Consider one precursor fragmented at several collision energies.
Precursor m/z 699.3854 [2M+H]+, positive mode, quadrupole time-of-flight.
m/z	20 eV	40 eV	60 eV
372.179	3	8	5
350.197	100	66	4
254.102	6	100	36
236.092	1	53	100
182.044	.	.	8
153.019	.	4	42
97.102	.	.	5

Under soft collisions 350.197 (C19H28NO5+) leads; under hard collisions 236.092 (C12H14NO4+) leads.
formula: C19H27NO5
smiles: Cc1cc(C(=O)N2CCC(OC3CCC(C)CC3)CC2)oc1C(=O)O
name: 3-methyl-5-{4-[(4-methylcyclohexyl)oxy]piperidine-1-carbonyl}furan-2-carboxylic acid
